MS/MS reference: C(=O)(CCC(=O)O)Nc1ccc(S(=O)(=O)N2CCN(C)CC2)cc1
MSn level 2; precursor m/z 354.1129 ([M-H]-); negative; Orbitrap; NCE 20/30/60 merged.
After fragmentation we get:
[254.0961,100] C11H16N3O2S-, [107.0371,52], [155.0040,43] C6H5NO2S-, [99.0082,28] C4H3O3-, [91.0422,13] C6H5N-, [354.1124,13] C15H20N3O5S-, [147.0682,4] C9H9NO-
